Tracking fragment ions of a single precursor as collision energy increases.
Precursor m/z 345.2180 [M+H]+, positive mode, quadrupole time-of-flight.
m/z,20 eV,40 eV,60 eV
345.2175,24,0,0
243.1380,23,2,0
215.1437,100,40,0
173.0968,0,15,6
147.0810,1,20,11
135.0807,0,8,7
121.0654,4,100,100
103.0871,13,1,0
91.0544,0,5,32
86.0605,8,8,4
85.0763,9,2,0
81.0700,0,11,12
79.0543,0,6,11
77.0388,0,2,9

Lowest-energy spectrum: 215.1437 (C15H19O+) on top. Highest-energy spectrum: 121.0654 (C8H9O+) on top.
1. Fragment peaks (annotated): 243.1380 C16H19O2+; 215.1437 C15H19O+; 173.0968 C12H13O+; 147.0810 C10H11O+; 121.0654 C8H9O+; 103.0871 C4H11N2O+; 91.0544 C7H7+; 81.0700 C6H9+
2. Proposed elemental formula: C20H28N2O3
3. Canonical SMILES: COc1cccc(CC2(C(=O)NCCCC(N)=O)CC3CCC2C3)c1
